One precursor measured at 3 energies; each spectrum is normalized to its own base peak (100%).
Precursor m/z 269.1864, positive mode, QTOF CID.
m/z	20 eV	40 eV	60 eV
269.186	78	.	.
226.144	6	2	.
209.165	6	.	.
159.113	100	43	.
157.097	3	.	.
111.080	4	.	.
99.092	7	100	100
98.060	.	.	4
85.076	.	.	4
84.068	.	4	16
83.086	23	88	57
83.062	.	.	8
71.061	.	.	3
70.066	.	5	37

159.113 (C7H15N2O2+) dominates at low energy and 99.092 (C5H11N2+) at high energy.
{"adduct": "[M+H]+", "fragments": "159.113 C7H15N2O2+, 99.092 C5H11N2+, 84.068 C4H8N2+, 83.086 C6H11+, 70.066 C4H8N+", "formula": "C14H24N2O3", "smiles": "O=C(O)CCN1CCN(C(=O)C2CCCCC2)CC1"}
